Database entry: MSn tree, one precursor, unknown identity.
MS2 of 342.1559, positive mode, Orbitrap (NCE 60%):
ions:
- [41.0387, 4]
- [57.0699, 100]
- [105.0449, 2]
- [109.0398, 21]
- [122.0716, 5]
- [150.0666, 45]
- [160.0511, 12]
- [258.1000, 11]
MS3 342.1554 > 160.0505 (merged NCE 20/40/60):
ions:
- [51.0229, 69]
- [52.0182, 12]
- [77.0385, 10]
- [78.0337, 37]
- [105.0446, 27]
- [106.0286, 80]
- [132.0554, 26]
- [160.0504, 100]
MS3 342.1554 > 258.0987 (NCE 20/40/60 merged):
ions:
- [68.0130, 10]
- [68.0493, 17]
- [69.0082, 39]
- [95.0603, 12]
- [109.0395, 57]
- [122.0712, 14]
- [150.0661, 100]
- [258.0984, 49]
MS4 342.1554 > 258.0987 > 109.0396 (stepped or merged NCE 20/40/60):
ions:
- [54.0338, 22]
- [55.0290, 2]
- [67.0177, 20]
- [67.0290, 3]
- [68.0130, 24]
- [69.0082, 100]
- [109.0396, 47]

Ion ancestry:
C17H20N5O3+ -(C9H14N2O2)-> C8H6N3O+
C17H20N5O3+ -(C5H8O)-> C12H12N5O2+ -(C7H7N3O)-> C5H5N2O+
Adduct: [M+H]+
Formula: C17H19N5O3
Smiles: Cc1cc(=O)nc(-n2nc(-c3ccco3)cc2NC(=O)C(C)(C)C)[nH]1
Name: N-(3-(furan-2-yl)-1-(4-methyl-6-oxo-1,6-dihydropyrimidin-2-yl)-1H-pyrazol-5-yl)pivalamide
